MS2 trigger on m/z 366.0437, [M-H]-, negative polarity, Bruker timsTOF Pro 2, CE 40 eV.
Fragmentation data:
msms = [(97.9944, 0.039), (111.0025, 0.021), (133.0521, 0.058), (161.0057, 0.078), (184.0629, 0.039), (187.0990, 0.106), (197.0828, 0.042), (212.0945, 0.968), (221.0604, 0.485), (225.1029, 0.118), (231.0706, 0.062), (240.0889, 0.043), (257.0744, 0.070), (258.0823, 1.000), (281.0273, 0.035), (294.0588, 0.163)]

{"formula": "C14H14ClN5O3S", "precursor_ion": "C14H13ClN5O3S-", "smiles": "O=C(O)c1csc(CNC(=O)c2nc(N3CCCC3)ncc2Cl)n1"}
